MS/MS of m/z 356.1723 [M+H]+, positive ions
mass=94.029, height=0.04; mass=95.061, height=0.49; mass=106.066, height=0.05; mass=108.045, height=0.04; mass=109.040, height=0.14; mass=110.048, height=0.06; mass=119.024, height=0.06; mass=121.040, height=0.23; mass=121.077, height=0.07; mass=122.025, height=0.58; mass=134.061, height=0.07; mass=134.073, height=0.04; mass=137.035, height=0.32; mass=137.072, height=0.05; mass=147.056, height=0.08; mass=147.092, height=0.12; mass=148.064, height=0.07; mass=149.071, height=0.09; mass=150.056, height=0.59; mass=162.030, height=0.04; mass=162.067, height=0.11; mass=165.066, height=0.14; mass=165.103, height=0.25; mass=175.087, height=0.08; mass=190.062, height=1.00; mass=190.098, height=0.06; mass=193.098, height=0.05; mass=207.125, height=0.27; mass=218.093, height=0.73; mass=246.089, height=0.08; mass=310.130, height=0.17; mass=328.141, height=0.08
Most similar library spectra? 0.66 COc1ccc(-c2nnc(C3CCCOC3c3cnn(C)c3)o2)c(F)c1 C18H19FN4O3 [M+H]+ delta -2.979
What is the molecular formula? C18H21N5O3
Which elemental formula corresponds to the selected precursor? C18H22N5O3+
Identify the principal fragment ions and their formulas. 218.093 C11H12N3O2+; 190.062 C9H8N3O2+; 122.025 C6H4NO2+
Structure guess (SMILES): CCOc1ncccc1-c1nnc(C2CCCOC2c2cnn(C)c2)o1
Give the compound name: 2-ethoxy-3-{5-[(2R,3R)-2-(1-methyl-1H-pyrazol-4-yl)oxan-3-yl]-1,3,4-oxadiazol-2-yl}pyridine
Instrument: Bruker timsTOF Pro 2
CE: 40 eV
Collision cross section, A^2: 183.6
